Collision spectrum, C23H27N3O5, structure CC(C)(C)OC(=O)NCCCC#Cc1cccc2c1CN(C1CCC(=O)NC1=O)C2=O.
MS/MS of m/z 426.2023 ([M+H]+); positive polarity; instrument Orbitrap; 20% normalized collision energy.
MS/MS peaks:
large [above 30% of base peak]: [215.1180 326.1498]
medium [5-30%]: [198.0914 259.1077 281.1287 352.1284 370.1392]
